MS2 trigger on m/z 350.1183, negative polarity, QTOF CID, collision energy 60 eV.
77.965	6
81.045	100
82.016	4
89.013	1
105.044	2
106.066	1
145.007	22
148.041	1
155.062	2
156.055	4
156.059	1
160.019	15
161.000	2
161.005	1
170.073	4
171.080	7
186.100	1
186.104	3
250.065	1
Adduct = [M-H]-
Formula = C16H21N3O4S
Fragments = 145.007 C4H5N2O2S-; 81.045 C4H5N2-; 77.965 NO2S-
Smiles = Cc1cccc(C(=O)OC(C)(C)C)c1NS(=O)(=O)c1ccnn1C
